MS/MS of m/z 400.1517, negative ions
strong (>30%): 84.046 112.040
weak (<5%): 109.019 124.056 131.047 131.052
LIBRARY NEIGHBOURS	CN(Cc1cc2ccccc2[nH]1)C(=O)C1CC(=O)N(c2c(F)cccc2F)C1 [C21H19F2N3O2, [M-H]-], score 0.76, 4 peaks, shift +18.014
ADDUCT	[M+HCOO]-
FORMULA	C19H21N3O4
GROUPS	amide; lactam; benzene ring; furan
SMILES	CNC(=O)C1CC(=O)N(C2CN(C(=O)c3cc4cc(C)ccc4o3)C2)C1
INSTRUMENT	Bruker timsTOF Pro 2
COLLISION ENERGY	60 eV
CCS	201.1
